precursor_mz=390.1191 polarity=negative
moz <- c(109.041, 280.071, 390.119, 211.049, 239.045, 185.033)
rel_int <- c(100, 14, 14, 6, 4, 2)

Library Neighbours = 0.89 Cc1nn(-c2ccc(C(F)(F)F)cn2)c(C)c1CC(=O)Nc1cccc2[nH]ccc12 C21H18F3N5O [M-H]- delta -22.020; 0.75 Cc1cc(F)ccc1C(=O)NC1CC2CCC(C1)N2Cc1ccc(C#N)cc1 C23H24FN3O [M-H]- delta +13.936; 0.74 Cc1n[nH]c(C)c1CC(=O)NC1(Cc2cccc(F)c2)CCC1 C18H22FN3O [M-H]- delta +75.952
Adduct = [M-H]-
Neutral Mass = 391.1256
Candidate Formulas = C12H22Cl2F3N7 (-0.5 ppm), C18H16F3N5O2 (+2.0 ppm), C13H22F4N3O4P (-5.2 ppm); 126 CHNOPSFCl formulas within 10 ppm
Formula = C18H16F3N5O2
Smiles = c1cnc(NC(=O)Cc2c(C)nn(-c3ccc(C(F)(F)F)cn3)c2C)c(O)c1
Instrument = Bruker timsTOF Pro 2
Collision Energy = 20/40/60 eV combined
Ccs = 194.4
